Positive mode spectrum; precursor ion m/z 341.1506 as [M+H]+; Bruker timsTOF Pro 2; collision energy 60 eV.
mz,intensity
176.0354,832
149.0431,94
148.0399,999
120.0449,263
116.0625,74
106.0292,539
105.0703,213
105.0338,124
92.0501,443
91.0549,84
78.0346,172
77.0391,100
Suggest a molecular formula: C19H20N2O4. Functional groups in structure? amide, lactam, alcohol, benzene ring. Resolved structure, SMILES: C1Oc2cc(C(=O)NC(CO)Cc3ccccc3C)ccc2NC1=O. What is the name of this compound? N-[1-hydroxy-3-(2-methylphenyl)propan-2-yl]-3-oxo-3,4-dihydro-2H-1,4-benzoxazine-7-carboxamide.
